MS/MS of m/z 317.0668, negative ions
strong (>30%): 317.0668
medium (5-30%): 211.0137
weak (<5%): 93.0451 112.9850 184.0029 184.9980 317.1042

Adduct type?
[M-H]-
Formula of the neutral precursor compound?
C15H12F2N4S
Q: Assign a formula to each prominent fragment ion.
211.0137 C9H5F2N2S-; 184.9980 C7H3F2N2S-
Functional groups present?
benzene ring, pyridine, thiazole, aryl fluoride
Which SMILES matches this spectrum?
Fc1cc(F)c2nc(NC3CN(c4ccccn4)C3)sc2c1
Identified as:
4,6-difluoro-N-[1-(pyridin-2-yl)azetidin-3-yl]-1,3-benzothiazol-2-amine
Instrument:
Orbitrap ID-X
Energy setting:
NCE 20%
